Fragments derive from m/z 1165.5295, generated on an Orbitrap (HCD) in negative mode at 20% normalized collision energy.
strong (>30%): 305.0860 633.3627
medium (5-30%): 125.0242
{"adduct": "[M+HCOO]-", "formula": "C53H84O25", "fragments": "633.3627 C35H53O10-, 125.0242 C6H5O3-", "class": "Lipids and lipid-like molecules > Prenol lipids > Terpene glycosides", "np_class": "Terpenoids > Triterpenoids > Oleanane triterpenoids", "groups": "carboxylic acid; ester; alcohol; glycoside", "name": "Saponarioside G", "smiles": "CC1(C)CCC2(C(=O)OC3OC(COC4OC(CO)C(O)C(O)C4O)C(O)C(OC4OC(CO)C(O)C(O)C4O)C3O)C(O)CC3(C)C(=CCC4C5(C)CCC(OC6OCC(O)C(O)C6O)C(C)(C(=O)O)C5CCC43C)C2C1", "main_genus": "Saponaria"}
